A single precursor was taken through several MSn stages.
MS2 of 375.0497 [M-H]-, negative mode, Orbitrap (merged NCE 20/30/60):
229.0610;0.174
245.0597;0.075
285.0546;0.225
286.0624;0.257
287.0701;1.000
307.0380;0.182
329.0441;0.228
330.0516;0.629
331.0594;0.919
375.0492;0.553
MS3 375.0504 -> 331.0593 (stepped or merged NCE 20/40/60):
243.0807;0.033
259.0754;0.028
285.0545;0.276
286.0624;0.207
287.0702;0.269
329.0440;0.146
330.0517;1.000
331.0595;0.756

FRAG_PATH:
C21H11O7- -(CO2)-> C20H11O5-
Empirical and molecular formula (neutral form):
C21H12O7
What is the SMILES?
O=C(O)c1ccc2c(c1)C(=O)OC21c2ccc(O)cc2Oc2cc(O)ccc21
Name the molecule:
5-Carboxyfluorescein
